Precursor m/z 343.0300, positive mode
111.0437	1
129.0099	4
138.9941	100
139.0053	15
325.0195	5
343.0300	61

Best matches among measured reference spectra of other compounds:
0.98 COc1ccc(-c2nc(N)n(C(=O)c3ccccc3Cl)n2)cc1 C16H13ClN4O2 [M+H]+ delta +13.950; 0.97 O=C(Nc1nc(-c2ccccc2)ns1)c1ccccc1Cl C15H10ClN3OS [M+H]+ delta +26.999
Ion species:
[M+H]+
Which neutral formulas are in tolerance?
C17H11ClN2O2S (-0.7 ppm), C18H3F5N2 (+3.2 ppm), C11H13Cl2F5O2 (+4.2 ppm), C6H14Cl2F2N6O2S (-4.9 ppm); 66 CHNOPSFCl formulas within 5 ppm
What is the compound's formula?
C17H11ClN2O2S
Which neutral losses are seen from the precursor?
H2O (water) to 325.0195
SMILES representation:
c1ccc(C(=O)Nc2nc3c(s2)COc2ccccc2-3)c(Cl)c1
Which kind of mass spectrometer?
Orbitrap ID-X
Energy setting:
NCE 20/30/60 merged
